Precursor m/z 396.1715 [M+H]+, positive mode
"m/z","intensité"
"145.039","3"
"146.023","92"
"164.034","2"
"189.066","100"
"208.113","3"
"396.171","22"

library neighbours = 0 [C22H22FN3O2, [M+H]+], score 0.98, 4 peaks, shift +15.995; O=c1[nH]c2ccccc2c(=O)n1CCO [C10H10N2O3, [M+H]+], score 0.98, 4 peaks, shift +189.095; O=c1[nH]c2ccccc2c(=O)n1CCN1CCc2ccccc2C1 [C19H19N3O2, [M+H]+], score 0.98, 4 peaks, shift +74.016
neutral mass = 395.1645
candidate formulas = C22H22FN3O3 (-0.7 ppm), C12H28F3N5O2S2 (+1.4 ppm), C14H24ClF2N7O2 (-1.5 ppm), C17H26ClN7S (-4.2 ppm); 49 CHNOPSFCl formulas within 5 ppm
formula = C22H22FN3O3
class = Organic oxygen compounds > Organooxygen compounds > Carbonyl compounds
name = Ketanserin
smiles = O=C(c1ccc(F)cc1)C1CCN(CCn2c(=O)[nH]c3ccccc3c2=O)CC1
instrument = Orbitrap ID-X
collision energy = merged NCE 20/30/45/60
